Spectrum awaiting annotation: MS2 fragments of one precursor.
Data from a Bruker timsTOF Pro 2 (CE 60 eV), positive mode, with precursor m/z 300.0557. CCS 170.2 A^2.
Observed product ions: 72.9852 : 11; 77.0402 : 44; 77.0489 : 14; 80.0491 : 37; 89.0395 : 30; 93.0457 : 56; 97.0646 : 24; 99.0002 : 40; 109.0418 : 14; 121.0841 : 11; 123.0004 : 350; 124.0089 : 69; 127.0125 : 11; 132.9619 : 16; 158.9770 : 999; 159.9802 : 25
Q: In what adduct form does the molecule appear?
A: [M+H-H2O]+
Q: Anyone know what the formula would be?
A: C14H17Cl2NO3
Q: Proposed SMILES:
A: O=C(Cc1cc(Cl)ccc1Cl)NCC1(O)CCOCC1
